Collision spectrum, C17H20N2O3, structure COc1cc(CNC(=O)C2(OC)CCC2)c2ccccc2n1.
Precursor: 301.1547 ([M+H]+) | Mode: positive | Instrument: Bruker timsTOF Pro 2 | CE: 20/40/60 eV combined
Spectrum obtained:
mz = [128.051,173.082,187.087,215.083,241.135,273.124,301.156]
intensity = [6.0,27.2,22.0,16.1,6.4,31.2,100.0]
assignment = ["C9H6N+","C11H11NO+","C11H11N2O+","C12H11N2O2+","C15H17N2O+","C15H17N2O3+","C17H21N2O3+"]
Collision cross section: 170.3
